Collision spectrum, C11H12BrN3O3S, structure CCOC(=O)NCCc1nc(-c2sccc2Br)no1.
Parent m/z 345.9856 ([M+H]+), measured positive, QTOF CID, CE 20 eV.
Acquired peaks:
98.0234 139
102.0555 999
116.0349 49
144.0660 500
202.9260 28
221.0271 29
256.9358 20
